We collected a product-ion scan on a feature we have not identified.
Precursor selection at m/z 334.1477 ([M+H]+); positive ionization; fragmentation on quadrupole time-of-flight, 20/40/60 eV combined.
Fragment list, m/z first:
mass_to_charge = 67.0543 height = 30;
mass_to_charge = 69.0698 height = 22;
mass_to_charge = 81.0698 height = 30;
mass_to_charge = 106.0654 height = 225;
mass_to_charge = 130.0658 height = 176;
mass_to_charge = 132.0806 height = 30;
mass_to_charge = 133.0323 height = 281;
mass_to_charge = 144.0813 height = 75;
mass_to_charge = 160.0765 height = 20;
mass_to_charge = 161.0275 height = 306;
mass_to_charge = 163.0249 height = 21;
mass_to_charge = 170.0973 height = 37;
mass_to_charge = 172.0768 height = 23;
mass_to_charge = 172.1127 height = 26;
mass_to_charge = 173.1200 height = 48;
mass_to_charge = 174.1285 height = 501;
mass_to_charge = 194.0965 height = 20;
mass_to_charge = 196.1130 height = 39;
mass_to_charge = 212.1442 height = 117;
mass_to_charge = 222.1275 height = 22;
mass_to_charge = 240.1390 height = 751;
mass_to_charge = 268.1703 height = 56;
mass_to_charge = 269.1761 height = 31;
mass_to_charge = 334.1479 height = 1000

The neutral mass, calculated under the [M+H]+ assumption, is 334.1477 - 1.0073 = 333.1404 Da.
10 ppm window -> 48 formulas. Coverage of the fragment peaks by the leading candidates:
C16H17F2N5O +0.9 ppm, 96%
C18H21ClFN3 -1.1 ppm, 96%
C18H23NO3S +1.7 ppm, 99%
C16H20FN5S -5.8 ppm, 99%
Fragment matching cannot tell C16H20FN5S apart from C18H23NO3S; the correct formula is C18H23NO3S (+1.7 ppm, RDBE 8).
Explained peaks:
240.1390 C16H18NO+, loss of C2H6O2S
174.1285 C12H16N+, loss of C6H8O3S
161.0275 C6H9O3S+, loss of C12H15N
133.0323 C5H9O2S+, loss of C13H15NO
106.0654 C7H8N+, loss of C11H16O3S
Each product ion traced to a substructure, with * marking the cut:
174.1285 *N1CC2(CCCC2)c2ccccc21
161.0275 *C(=O)CC1CCS(=O)(=O)C1
133.0323 *CC1CCS(=O)(=O)C1
It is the C18H23NO3S compound drawn as O=C(CC1CCS(=O)(=O)C1)N1CC2(CCCC2)c2ccccc21.
